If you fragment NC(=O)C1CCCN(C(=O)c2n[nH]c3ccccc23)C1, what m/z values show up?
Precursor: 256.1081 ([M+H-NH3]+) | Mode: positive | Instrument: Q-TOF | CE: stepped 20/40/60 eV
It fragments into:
ABUNDANT (over 30%): m/z 145.040 [C8H5N2O+]
LESS ABUNDANT (5 to 30%): m/z 90.034 [C6H4N+], 117.044 [C7H5N2+], 112.077 [C6H10NO+]
LOW ABUNDANCE (up to 5%): m/z 89.039, 84.080 [C5H10N+], 256.110 [C14H14N3O2+], 228.114 [C13H14N3O+]
CCS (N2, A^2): 151.1
